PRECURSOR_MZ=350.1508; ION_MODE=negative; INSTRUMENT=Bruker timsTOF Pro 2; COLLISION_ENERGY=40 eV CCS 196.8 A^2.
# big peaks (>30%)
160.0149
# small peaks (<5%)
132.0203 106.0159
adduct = [M-H]-
candidate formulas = C20H21N3O3 (-0.6 ppm), C14H27Cl2N5O (-3.4 ppm), C17H28ClF2NS (-5.2 ppm), C18H18FN7 (-7.7 ppm), C20H21F4N (-8.4 ppm); 52 CHNOPSFCl formulas within 10 ppm
formula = C20H21N3O3
precursor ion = C20H20N3O3-
groups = amide; benzene ring; pyridine
smiles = Cc1ccc(C2(C(=O)Nc3cnc4onc(C)c4c3)CCOCC2)cc1
